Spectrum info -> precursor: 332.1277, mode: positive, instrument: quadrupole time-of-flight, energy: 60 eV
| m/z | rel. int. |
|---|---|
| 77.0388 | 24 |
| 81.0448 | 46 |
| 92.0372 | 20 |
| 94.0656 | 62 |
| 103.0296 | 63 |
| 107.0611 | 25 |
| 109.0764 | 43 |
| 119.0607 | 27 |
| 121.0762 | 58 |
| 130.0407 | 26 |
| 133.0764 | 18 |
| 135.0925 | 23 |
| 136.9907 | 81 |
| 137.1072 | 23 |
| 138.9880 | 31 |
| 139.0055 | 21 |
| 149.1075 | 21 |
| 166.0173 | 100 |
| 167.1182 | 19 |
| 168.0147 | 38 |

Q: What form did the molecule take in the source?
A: [M+H]+
Q: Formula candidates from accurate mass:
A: C16H18ClN5O (+1.3 ppm), C12H26ClNO5S (-4.8 ppm), C17H13N7O (+6.8 ppm); 60 CHNOPSFCl formulas within 10 ppm
Q: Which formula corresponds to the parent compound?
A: C16H18ClN5O
Q: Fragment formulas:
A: 166.0173 C7H5ClN3+, 136.9907 C6H2ClN2+, 121.0762 C7H9N2+, 103.0296 C6H3N2+, 94.0656 C6H8N+
Q: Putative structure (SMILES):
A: CCn1cc(C2OCCC2CNc2ncc(C#N)cc2Cl)cn1
Q: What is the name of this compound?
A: rac-5-chloro-6-({[(2R,3S)-2-(1-ethyl-1H-pyrazol-4-yl)oxolan-3-yl]methyl}amino)pyridine-3-carbonitrile
